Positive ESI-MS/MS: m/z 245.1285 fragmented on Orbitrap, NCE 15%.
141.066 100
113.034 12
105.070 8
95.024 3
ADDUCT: [M+H]+
NEUTRAL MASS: 244.1212
CANDIDATE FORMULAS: C14H16N2O2 (+0.2 ppm), C11H20ClF3 (+2.7 ppm), C9H19F3N2S (-3.6 ppm), C9H17ClN6 (+3.7 ppm); 7 CHNOPSFCl formulas within 5 ppm
FORMULA: C14H16N2O2
RDBE: 8
CLASS: Imidazoles
GROUPS: ester, benzene ring, imidazole
SMILES: CCOC(=O)c1cncn1C(C)c1ccccc1
NAME: Etomidate
